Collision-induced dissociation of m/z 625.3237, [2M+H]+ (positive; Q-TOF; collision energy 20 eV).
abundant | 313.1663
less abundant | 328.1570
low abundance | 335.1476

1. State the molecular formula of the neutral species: C17H20N4O2
2. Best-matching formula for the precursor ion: C34H41N8O4+
